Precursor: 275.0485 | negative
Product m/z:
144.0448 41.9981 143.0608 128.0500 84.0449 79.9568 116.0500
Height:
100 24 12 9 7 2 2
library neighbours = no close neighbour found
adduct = [M-H]-
neutral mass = 276.0569
formula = C13H12N2O3S
smiles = c1ccnc2cccc(S(=O)(=O)NC(=O)C3CC3)c12
instrument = Orbitrap ID-X
collision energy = NCE 60%
